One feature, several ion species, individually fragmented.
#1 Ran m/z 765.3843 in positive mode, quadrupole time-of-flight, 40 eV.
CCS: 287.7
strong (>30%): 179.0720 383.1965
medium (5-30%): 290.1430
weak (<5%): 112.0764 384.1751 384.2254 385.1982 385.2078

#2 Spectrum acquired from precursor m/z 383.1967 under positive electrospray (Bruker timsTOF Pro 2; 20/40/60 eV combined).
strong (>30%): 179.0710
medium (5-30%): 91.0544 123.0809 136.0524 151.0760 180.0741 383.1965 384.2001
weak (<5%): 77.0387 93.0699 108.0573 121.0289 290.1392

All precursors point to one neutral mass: 382.1885 from 765.3843 as [2M+H]+, 382.1894 from 383.1967 as [M+H]+.
formula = C22H26N2O4
fragments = from the [M+H]+ precursor, 179.0710 C10H11O3+; 151.0760 C9H11O2+; 136.0524 C8H8O2+; 123.0809 C8H11O+; 91.0544 C7H7+
smiles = COc1cc(C(=O)N2CCC(C(=O)Nc3ccccc3)CC2)cc(OC)c1C
